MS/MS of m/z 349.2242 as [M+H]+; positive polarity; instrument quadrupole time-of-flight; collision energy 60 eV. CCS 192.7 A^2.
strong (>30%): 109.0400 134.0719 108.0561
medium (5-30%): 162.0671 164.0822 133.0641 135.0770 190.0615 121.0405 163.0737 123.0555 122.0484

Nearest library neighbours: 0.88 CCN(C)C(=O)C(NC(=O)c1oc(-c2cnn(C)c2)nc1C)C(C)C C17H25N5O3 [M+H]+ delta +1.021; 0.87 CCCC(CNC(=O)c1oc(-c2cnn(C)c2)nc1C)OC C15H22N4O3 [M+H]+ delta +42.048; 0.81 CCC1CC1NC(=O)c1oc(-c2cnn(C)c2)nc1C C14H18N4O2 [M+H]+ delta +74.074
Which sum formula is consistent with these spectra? C18H28N4O3
Looking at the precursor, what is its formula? C18H29N4O3+
Annotated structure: CCC(O)(CC)C(C)(C)CNC(=O)c1oc(-c2cnn(C)c2)nc1C
Identified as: N-(3-ethyl-3-hydroxy-2,2-dimethylpentyl)-4-methyl-2-(1-methyl-1H-pyrazol-4-yl)-1,3-oxazole-5-carboxamide
